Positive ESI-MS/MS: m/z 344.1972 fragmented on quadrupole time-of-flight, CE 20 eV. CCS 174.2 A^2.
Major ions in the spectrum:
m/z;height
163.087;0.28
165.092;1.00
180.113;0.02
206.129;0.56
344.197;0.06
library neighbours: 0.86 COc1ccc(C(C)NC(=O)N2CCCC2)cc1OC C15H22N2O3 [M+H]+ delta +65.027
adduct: [M+H]+
neutral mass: 343.1896
candidate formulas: C19H25N3O3 (+1.0 ppm), C12H31ClN5O2P (-1.4 ppm), C18H30ClNO3 (-4.4 ppm), C19H28ClF2N (+6.1 ppm); 38 CHNOPSFCl formulas within 10 ppm
formula: C19H25N3O3
precursor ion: C19H26N3O3+
smiles: COc1ccc(C(C)NC(=O)NCCc2ccc(C)nc2)c(OC)c1
